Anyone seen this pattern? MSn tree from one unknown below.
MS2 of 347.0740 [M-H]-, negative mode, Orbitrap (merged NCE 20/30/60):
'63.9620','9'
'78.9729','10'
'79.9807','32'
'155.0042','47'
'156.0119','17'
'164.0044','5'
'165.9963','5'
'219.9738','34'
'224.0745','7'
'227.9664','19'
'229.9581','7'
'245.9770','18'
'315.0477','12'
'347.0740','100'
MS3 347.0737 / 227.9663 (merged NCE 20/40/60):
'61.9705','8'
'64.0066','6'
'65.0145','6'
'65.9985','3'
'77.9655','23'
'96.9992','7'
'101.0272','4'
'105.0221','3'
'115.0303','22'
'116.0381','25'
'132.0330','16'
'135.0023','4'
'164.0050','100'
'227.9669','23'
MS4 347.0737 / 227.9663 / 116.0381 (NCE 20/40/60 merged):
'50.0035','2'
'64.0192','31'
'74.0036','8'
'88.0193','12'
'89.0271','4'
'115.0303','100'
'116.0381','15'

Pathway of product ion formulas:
C13H19N2O5S2-, minus C6H15O2 gives C7H4N2O3S2-
Which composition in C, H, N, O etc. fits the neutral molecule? C13H20N2O5S2
In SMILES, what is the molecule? NS(=O)(=O)c1cccc(S(=O)(=O)NC2CC(OC)C2(C)C)c1
